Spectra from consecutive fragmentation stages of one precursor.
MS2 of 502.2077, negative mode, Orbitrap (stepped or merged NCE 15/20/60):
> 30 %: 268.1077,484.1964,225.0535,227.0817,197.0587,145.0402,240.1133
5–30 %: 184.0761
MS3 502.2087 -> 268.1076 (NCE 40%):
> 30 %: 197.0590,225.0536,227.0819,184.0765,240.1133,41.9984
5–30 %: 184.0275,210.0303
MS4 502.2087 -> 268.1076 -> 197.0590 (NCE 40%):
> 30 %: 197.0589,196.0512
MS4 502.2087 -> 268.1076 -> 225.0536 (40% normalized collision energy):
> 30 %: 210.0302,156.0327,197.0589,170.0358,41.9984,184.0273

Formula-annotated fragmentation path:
C27H28N5O5- -(C12H14N2O3)-> C15H14N3O2- -(C4H7O)-> C11H7N3O-
C27H28N5O5- -(C12H14N2O3)-> C15H14N3O2- -(C3H7)-> C12H7N3O2-
Anyone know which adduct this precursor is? [M-H]-. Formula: C27H29N5O5. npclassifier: Alkaloids / Anthranilic acid alkaloids. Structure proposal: CC(C)C1(O)NC(=O)C(CC2(O)c3ccccc3N3C(=O)C(C)(C)NC32)n2c1nc1ccccc1c2=O. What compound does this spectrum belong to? Scequinadoline I.
